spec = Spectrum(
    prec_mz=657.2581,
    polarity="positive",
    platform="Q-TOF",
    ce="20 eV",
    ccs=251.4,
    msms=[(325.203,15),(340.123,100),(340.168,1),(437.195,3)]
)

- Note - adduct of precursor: [2M+Na]+
- Anyone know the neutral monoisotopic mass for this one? 317.1340
- What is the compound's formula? C17H17F2N3O
- Annotate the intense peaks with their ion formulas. 340.123 C17H17F2N3NaO+
